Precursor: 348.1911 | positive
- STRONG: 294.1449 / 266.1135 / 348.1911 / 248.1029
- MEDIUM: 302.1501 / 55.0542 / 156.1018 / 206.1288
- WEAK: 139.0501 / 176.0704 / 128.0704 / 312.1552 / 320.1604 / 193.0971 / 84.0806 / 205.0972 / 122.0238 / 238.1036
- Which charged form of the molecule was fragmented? [M+H]+
- Possible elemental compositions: C18H25N3O4 (-2.0 ppm), C9H27FN7O4P (-2.3 ppm), C11H25N9O2S (-3.9 ppm); 17 CHNOPSFCl formulas within 5 ppm
- What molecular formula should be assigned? C18H25N3O4
- Product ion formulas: 302.1501 C16H20N3O3+, 294.1449 C14H20N3O4+, 266.1135 C12H16N3O4+, 248.1029 C12H14N3O3+, 206.1288 C11H16N3O+, 156.1018 C8H14NO2+, 139.0501 C6H7N2O2+, 55.0542 C4H7+
- Neutral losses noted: C2H6O (ethanol) to 302.1501
- What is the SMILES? CCOC(=O)N1CCC(NC(=O)c2ccnc(OCC3CC3)c2)CC1
- Which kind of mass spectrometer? Orbitrap ID-X
- Collision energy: NCE 20%
